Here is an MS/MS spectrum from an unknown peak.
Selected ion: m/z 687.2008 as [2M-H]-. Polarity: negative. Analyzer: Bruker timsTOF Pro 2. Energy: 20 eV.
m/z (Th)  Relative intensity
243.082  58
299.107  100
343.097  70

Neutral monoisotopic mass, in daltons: 344.1042. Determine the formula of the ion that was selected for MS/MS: C28H39N4O12S2-. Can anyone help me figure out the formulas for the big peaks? 299.107 C13H19N2O4S-. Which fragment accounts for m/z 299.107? C13H19N2O4S-. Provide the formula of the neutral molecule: C14H20N2O6S. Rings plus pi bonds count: 6. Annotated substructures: carboxylic acid, amide, sulfonamide, benzene ring. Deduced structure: CCOc1ccc(S(=O)(=O)N(C)C)cc1NC(=O)C(C)C(=O)O.
